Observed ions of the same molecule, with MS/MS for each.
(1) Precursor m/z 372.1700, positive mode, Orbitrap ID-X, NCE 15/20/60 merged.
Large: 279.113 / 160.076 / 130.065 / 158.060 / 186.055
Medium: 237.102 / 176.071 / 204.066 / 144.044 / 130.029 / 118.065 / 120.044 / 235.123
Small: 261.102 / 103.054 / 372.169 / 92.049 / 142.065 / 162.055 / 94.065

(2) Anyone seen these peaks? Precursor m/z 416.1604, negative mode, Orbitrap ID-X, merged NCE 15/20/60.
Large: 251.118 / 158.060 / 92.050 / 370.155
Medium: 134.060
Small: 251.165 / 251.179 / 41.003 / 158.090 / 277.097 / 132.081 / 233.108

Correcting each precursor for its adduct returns 371.1627 from 372.1700 as [M+H]+; 371.1622 from 416.1604 as [M+HCOO]-.
What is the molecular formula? C23H21N3O2. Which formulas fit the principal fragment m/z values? from the [M+HCOO]- precursor, 370.155 C23H20N3O2-; 251.118 C16H15N2O-; 158.060 C10H8NO-; 134.060 C8H8NO-; 92.050 C6H6N-. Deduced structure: CC1(CC(=O)Nc2ccccc2)Nc2ccccc2C(=O)N1c1ccccc1.
